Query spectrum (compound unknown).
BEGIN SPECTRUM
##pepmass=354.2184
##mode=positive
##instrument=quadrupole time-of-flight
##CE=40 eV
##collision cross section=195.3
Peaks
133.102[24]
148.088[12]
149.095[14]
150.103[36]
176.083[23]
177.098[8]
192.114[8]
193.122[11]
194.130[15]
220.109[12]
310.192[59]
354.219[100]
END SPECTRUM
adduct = [M+H]+
neutral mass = 353.2103
precursor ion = C21H28N3O2+
fragments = 310.192 C19H24N3O+; 220.109 C11H14N3O2+; 194.130 C10H16N3O+; 176.083 C9H10N3O+; 150.103 C8H12N3+; 149.095 C10H13O+; 148.088 C8H10N3+; 133.102 C10H13+
formula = C21H27N3O2
rdbe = 10
groups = amide, aniline nitrogen, benzene ring, pyridine, morpholine
smiles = Cc1cc(C)c(CC(=O)Nc2ccc(N3CCOCC3)nc2C)c(C)c1
